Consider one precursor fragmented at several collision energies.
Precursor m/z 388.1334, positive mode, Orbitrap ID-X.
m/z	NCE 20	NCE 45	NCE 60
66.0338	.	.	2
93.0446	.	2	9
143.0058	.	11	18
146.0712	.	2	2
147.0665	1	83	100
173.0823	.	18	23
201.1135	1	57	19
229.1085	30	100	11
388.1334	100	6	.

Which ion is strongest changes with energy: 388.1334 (C19H20ClFN5O+) at the low end, 147.0665 (C7H7N4+) at the high end.
1. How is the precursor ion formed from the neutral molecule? [M+H]+
2. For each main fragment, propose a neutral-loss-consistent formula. 229.1085 C12H13N4O+, 201.1135 C11H13N4+, 173.0823 C9H9N4+, 147.0665 C7H7N4+, 143.0058 C7H5ClF+
3. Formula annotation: C19H19ClFN5O
4. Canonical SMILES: c1(N2CCC(C(=O)NCc3ccc(F)c(Cl)c3)CC2)nnc2ccccn12
5. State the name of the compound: N-[(3-CHLORO-4-FLUOROPHENYL)METHYL]-1-{[1,2,4]TRIAZOLO[4,3-A]PYRIDIN-3-YL}PIPERIDINE-4-CARBOXAMIDE
